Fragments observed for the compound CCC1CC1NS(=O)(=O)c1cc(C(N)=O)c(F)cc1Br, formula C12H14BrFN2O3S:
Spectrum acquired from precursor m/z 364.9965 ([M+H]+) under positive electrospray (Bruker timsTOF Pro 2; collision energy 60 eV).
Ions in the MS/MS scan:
94.023	7
109.034	84
110.020	7
121.010	73
138.036	100
160.940	41
170.925	14
198.920	42
CCS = 176.4
